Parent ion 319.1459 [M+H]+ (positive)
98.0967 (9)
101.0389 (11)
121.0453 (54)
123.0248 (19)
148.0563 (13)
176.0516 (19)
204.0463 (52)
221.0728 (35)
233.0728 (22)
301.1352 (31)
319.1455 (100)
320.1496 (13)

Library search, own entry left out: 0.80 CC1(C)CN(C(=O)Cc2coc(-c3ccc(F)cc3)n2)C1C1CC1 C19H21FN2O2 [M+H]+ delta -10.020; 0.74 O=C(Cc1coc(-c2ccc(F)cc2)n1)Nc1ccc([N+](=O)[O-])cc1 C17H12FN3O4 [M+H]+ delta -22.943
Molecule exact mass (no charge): 318.1380
Top-ranked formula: C17H19FN2O3
Write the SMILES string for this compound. CC1(C)C(O)CCN1C(=O)Cc1coc(-c2ccc(F)cc2)n1
MS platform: Bruker timsTOF Pro 2
Which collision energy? stepped 20/40/60 eV
CCS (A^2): 177.4
